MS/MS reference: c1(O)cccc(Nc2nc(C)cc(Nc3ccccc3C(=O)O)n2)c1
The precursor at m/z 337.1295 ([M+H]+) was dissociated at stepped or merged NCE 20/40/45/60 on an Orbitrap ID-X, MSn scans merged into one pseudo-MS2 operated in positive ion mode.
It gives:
MEDIUM (5 to 30%): 89.038	116.049	144.044	162.055. STRONG (over 30%): 185.071	278.092	319.119	337.129.
